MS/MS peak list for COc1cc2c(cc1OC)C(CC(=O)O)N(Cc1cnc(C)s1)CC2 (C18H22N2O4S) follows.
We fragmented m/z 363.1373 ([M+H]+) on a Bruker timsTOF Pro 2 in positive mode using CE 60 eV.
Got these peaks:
# small (below 5%)
174.0553 175.0634 176.0713 177.0784 190.0866
# medium (5-30%)
70.9960 192.1025
# large (above 30% of base peak)
112.0222
